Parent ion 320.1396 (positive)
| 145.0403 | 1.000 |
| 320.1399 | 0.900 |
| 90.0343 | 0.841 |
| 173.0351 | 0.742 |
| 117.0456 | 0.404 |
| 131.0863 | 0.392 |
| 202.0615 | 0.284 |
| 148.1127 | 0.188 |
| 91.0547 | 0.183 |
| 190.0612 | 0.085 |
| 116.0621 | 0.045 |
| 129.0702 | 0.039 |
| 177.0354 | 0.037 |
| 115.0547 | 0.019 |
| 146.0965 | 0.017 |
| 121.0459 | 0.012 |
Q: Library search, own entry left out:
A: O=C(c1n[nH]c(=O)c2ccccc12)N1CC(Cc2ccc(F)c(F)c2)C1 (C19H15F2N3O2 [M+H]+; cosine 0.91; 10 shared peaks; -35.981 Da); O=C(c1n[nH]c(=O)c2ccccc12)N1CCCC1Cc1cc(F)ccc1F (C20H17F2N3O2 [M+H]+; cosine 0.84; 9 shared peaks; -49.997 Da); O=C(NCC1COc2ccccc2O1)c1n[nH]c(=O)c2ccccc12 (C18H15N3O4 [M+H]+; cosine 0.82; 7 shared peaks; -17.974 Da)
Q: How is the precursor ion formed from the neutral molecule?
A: [M+H]+
Q: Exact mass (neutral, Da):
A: 319.1321
Q: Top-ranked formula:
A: C19H17N3O2
Q: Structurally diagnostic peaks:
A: 91.0547 = benzyl/tropylium
Q: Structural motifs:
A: amide, benzene ring, pyrrolidine
Q: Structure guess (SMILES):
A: O=C(c1n[nH]c(=O)c2ccccc12)N1CCC(c2ccccc2)C1
Q: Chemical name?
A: 4-(3-phenylpyrrolidine-1-carbonyl)-1,2-dihydrophthalazin-1-one
Q: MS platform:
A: Bruker timsTOF Pro 2
Q: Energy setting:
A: 20/40/60 eV combined
Q: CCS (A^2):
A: 177.3
